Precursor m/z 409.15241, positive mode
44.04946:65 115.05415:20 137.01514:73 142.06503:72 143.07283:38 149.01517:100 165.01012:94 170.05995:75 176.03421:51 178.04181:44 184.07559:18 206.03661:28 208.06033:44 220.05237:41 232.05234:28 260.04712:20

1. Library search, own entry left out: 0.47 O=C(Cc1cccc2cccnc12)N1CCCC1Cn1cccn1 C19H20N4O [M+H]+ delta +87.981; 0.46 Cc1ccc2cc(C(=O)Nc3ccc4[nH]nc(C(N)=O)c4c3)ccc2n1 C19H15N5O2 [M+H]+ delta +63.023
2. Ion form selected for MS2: [M+H]+
3. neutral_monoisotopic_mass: 408.1452
4. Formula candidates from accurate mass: C20H25ClN2O5 (-0.2 ppm), C19H28ClF2O3P (+4.6 ppm), C13H30ClFN4O3S2 (+4.8 ppm), C19H22F2N4O2S (+4.9 ppm); 85 CHNOPSFCl formulas within 5 ppm
5. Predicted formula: C20H25ClN2O5
6. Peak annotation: 208.06033 C10H10NO4+, 178.04181 C10H9ClN+, 170.05995 C11H8NO+, 142.06503 C10H8N+, 44.04946 C2H6N+
7. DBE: 9
8. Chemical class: Organoheterocyclic compounds > Pyridines and derivatives > Hydropyridines
9. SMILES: CCOC(=O)C1=C(COCCN)NC(C)=C(C(=O)OC)C1c1ccccc1Cl
10. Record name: Levamlodipine
11. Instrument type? Orbitrap ID-X
12. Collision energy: 60% (normalized)
